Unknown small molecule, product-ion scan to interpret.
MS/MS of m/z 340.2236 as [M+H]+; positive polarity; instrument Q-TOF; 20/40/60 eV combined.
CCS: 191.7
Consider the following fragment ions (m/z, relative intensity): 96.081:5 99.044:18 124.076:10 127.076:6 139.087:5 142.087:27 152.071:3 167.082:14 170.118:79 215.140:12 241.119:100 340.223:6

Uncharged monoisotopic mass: 339.2158. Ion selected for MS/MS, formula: C17H30N3O4+. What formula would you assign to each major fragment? 241.119 C11H17N2O4+; 170.118 C9H16NO2+; 142.087 C7H12NO2+. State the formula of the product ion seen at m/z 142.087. C7H12NO2+. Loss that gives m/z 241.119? C6H13N. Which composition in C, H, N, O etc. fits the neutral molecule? C17H29N3O4. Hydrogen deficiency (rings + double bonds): 5. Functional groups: ester, amide, imide, tertiary amine, urea, piperidine. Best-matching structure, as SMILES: CCOC(=O)C1CCCN(CC(=O)NC(=O)NC2CCCCC2)C1.
